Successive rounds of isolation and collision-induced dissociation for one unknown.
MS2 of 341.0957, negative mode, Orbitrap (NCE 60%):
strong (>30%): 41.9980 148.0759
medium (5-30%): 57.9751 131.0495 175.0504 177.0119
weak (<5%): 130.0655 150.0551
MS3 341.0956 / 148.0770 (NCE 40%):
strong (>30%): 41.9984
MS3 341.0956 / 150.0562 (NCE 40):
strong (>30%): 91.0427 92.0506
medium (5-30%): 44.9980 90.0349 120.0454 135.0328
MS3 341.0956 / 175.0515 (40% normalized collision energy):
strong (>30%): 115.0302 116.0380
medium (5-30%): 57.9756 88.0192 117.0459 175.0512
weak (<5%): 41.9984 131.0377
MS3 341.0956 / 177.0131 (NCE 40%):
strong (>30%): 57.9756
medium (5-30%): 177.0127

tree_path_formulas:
C18H17N2O3S-, minus C9H7NO2S gives C9H10NO-
C18H17N2O3S-, minus C10H9NOS gives C8H8NO2-
C18H17N2O3S-, minus C10H12O2 gives C8H5N2OS-
ADDUCT	[M-H]-
FORMULA	C18H18N2O3S
SMILES	COC(=O)c1ccccc1NC(=S)NC(=O)CCc1ccccc1
NAME	methyl 2-({[(3-phenylpropanoyl)amino]carbothioyl}amino)benzoate
